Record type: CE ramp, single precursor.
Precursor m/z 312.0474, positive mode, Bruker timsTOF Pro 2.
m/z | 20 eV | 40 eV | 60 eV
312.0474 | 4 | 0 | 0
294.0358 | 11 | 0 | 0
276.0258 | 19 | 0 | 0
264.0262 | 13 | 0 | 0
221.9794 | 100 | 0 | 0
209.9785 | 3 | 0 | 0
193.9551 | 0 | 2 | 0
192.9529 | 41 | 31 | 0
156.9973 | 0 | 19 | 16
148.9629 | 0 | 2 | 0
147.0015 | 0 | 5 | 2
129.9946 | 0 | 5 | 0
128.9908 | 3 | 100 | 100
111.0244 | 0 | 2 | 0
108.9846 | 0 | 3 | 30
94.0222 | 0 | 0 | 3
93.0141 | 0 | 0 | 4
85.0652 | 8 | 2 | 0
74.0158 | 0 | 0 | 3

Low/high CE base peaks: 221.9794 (C7H6ClFNO2S+) / 128.9908 (C6H3ClF+).
1. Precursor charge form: [M+H]+
2. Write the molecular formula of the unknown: C11H15ClFNO4S
3. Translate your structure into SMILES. OCC(C)(CO)CNS(=O)(=O)c1cc(F)cc(Cl)c1
